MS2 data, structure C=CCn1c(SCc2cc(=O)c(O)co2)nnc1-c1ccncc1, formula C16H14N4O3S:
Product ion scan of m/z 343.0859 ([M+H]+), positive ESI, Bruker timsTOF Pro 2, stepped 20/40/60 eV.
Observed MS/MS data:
**Minor (<5%)** 179.0387; 157.0761; 79.0416
**Intermediate (5-30%)** 218.0619; 219.0697; 160.0867; 217.0541; 125.0237; 185.0826; 190.0522; 149.0173; 178.0311; 205.0350
**Dominant (>30%)** 343.0859; 203.0391; 105.0449
CCS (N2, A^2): 179.0
